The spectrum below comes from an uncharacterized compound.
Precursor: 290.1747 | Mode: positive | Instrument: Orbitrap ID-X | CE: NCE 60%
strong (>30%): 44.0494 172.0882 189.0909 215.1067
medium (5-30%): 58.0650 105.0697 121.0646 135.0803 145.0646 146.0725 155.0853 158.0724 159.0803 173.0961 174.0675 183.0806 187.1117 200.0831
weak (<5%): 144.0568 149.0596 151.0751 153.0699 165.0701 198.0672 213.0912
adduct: [M+H]+
formula: C17H23NO3
np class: Alkaloids; Tyrosine alkaloids; Amarylidaceae alkaloids
name: Lycoramine
smiles: COc1ccc2c3c1OC1CC(O)CCC31CCN(C)C2
reported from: Lycoris sanguinea, Lycoris radiata, Lycoris guangxiensis, Lycoris longituba and others
